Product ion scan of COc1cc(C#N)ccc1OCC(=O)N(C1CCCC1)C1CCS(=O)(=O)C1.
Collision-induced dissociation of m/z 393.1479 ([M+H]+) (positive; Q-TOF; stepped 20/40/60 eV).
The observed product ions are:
peak_mz  Height
132.0444  5
146.0240  33
147.0321  100
148.0423  70
162.0556  44
216.1055  26
307.0743  5
325.0848  38
393.1487  6
